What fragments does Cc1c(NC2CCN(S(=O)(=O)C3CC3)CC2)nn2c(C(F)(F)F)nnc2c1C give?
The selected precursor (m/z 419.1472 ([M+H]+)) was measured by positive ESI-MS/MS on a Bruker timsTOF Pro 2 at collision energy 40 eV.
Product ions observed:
mass=80.0501, height=9; mass=124.1123, height=6; mass=134.0274, height=18; mass=188.0745, height=5; mass=217.0699, height=14 [C8H8F3N4+]; mass=232.0808, height=40 [C8H9F3N5+]; mass=258.0966, height=9 [C10H11F3N5+]; mass=419.1478, height=100 [C16H22F3N6O2S+]
